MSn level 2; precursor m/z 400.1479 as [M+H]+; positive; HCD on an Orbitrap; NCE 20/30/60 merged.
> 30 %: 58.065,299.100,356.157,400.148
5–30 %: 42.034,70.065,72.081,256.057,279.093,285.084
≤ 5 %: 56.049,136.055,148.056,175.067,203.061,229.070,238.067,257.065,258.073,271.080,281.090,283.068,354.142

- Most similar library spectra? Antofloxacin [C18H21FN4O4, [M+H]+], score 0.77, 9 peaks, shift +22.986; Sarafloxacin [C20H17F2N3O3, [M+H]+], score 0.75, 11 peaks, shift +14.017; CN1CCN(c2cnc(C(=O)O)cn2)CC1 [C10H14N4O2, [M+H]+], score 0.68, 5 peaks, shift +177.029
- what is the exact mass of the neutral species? 399.1394
- Best-fit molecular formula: C21H19F2N3O3
- Formula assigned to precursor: C21H20F2N3O3+
- Fragment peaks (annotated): 356.157 C20H20F2N3O+; 299.100 C17H13F2N2O+; 279.093 C17H12FN2O+; 70.065 C4H8N+; 58.065 C3H8N+
- Notes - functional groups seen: carboxylic acid, tertiary amine, aniline nitrogen, benzene ring, pyridine, piperazine, aryl fluoride
- Compound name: Difloxacin
- Identify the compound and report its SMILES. OC(=O)c1cn(-c2ccc(F)cc2)c2cc(N3CCN(C)CC3)c(F)cc2c1=O
